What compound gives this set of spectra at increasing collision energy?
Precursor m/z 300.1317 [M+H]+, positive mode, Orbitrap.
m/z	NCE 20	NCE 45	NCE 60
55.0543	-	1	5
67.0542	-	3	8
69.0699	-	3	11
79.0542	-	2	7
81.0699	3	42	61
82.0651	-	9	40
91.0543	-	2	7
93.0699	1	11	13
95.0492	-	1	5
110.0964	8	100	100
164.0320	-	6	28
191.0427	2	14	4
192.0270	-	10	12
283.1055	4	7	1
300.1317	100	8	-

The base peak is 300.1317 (C14H17F3N3O+) when the collision energy is low and 110.0964 (C7H12N+) when it is high.
FRAGMENTS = 191.0427 C7H6F3N2O+; 110.0964 C7H12N+; 93.0699 C7H9+; 82.0651 C5H8N+; 81.0699 C6H9+; 69.0699 C5H9+
FORMULA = C14H16F3N3O
SMILES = O=C(NC12CCCC1NCC2)c1cc(C(F)(F)F)ccn1
NAME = N-{octahydrocyclopenta[b]pyrrol-3a-yl}-4-(trifluoromethyl)pyridine-2-carboxamide
